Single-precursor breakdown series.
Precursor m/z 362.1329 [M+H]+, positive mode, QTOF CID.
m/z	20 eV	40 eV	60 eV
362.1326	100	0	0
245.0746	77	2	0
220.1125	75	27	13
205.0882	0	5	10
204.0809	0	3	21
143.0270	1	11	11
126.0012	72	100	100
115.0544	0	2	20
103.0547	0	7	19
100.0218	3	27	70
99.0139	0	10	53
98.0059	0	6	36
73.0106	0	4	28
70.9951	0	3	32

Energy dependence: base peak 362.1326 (C21H20N3OS+) at low CE -> 126.0012 (C5H4NOS+) at high CE.
Assign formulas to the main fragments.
245.0746 C13H13N2OS+; 220.1125 C16H14N+; 204.0809 C15H10N+; 143.0270 C5H7N2OS+; 126.0012 C5H4NOS+; 115.0544 C9H7+; 103.0547 C8H7+; 100.0218 C4H6NS+
Formula:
C21H19N3OS
Output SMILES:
Cc1ncsc1C(=O)NCC(c1ccccc1)c1c[nH]c2ccccc12
